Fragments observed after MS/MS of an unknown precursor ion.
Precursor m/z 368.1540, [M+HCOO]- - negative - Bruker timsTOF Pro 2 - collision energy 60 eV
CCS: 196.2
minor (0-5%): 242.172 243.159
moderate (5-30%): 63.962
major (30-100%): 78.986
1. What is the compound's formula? C17H25NO3S
2. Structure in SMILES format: CC(C)(C)c1ccc(C(=O)NCC2(CS(C)(=O)=O)CC2)cc1
